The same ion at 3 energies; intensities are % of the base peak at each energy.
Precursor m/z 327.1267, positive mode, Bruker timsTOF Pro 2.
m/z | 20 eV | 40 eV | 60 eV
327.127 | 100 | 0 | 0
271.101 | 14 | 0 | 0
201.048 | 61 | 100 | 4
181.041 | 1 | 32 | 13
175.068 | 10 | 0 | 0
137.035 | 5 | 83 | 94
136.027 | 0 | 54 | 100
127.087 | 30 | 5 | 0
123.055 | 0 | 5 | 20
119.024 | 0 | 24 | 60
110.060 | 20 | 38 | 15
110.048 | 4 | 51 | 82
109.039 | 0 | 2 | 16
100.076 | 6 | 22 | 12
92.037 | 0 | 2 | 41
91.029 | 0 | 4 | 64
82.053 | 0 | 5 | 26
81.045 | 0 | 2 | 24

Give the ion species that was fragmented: [M+H]+. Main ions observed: 271.101 C11H13F2N4O2+, 201.048 C8H7F2N2O2+, 181.041 C8H6FN2O2+, 175.068 C7H9F2N2O+, 137.035 C6H5N2O2+, 127.087 C6H11N2O+, 123.055 C6H7N2O+, 119.024 C6H3N2O+. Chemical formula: C14H16F2N4O3. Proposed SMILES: c1(C)noc(CC)c1NC(=O)Nc1cccnc1OCC(F)F.
